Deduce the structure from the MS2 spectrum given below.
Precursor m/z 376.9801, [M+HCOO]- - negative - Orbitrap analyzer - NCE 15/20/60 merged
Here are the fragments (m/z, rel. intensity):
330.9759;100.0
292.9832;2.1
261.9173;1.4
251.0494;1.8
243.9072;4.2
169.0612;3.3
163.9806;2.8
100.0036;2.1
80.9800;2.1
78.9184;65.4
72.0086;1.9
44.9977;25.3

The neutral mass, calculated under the [M+HCOO]- assumption, is 376.9801 - 44.9982 = 331.9819 Da.
The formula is C11H13BrN2O3S (-3.4 ppm, RDBE 6).
Candidate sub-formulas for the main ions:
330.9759 C11H12BrN2O3S-, loss of formic acid from the adduct (CH2O2)
243.9072 C7H3BrNO2S-, loss of C5H11NO3
169.0612 C7H9N2O3-, loss of C5H5BrO2S
78.9184 Br-, loss of C12H14N2O5S; bromide
Explained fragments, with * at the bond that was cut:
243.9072 *C(=O)CNC(=O)c1csc(Br)c1
169.0612 *C(=O)NCC(=O)N1CCOCC1
Record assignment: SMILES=O=C(NCC(=O)N1CCOCC1)c1csc(Br)c1; formula=C11H13BrN2O3S
